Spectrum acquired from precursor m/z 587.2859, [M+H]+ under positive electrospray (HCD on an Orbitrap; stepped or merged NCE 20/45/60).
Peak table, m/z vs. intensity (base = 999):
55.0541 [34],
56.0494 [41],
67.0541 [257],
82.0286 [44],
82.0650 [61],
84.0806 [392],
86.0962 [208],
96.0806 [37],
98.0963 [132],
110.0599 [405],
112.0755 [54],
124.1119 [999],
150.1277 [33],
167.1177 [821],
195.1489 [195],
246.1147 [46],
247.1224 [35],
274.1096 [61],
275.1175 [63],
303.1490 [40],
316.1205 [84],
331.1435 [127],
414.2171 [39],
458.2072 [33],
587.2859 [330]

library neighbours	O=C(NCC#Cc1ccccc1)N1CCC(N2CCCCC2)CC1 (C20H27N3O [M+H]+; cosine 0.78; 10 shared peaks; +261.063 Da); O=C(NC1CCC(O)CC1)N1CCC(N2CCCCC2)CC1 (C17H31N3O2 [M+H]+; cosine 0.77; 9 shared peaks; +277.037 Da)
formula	C33H38N4O6
precursor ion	C33H39N4O6+
fragments	167.1177 C9H15N2O+; 124.1119 C8H14N+; 110.0599 C6H8NO+
class	Camptothecins
name	irinotecan
smiles	CCc1c2c(nc3ccc(OC(=O)N4CCC(N5CCCCC5)CC4)cc13)-c1cc3c(c(=O)n1C2)COC(=O)C3(O)CC
